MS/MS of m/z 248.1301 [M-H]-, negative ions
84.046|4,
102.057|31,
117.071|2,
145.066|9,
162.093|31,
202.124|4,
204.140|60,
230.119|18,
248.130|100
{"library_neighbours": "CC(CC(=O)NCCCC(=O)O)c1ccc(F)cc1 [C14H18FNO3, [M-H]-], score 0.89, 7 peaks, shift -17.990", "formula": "C14H19NO3", "fragments": "204.140 C13H18NO-; 162.093 C10H12NO-; 102.057 C4H8NO2-", "groups": "carboxylic acid; amide; benzene ring", "smiles": "c1ccccc1CC(C)C(=O)NCCCC(=O)O", "instrument": "Bruker timsTOF Pro 2", "collision_energy": "20 eV", "ccs": "162.2"}
